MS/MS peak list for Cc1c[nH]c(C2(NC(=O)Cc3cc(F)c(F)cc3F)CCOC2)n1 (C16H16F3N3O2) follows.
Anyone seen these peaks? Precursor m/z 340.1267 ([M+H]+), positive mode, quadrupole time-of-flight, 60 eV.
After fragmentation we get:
68.0500: 6
78.0342: 4
80.0501: 5
81.0452: 3
83.0611: 12
91.0550: 11
94.0658: 5
95.0609: 70
107.0612: 16
109.0766: 40
119.0509: 8
120.0687: 4
121.0766: 56
122.0839: 38
123.0559: 56
123.0923: 100
125.0204: 4
133.0767: 20
145.0267: 49
151.0872: 50
